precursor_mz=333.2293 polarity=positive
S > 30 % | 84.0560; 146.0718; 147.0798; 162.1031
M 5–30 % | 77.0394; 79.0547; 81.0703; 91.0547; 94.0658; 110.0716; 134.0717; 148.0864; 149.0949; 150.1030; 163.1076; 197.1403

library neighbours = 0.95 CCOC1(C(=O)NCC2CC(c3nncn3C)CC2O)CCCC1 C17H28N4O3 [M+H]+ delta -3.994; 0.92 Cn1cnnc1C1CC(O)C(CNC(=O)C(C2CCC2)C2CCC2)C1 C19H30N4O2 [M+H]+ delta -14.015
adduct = [M+H]+
formula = C18H28N4O2
fragments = 162.1031 C9H12N3+; 147.0798 C10H11O+; 146.0718 C8H8N3+; 84.0560 C3H6N3+; 77.0394 C6H5+
smiles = Cn1cnnc1C1CC(O)C(CNC(=O)C2(C3CCC3)CCC2)C1
instrument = Bruker timsTOF Pro 2
collision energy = 60 eV
ccs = 181.8
